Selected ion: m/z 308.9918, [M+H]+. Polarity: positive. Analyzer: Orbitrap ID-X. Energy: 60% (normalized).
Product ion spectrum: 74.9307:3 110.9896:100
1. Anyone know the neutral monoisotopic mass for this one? 307.9845
2. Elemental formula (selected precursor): C13H10ClN2OS2+
3. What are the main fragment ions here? 110.9896 C5H3OS+
4. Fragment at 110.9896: C5H3OS+
5. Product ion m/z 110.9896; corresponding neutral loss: C8H7ClN2S
6. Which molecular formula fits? C13H9ClN2OS2
7. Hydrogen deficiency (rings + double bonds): 10
8. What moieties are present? amide, benzene ring, thiophene, thiazole, aryl chloride
9. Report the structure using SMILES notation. Cc1cc(Cl)cc2sc(NC(=O)c3cccs3)nc12
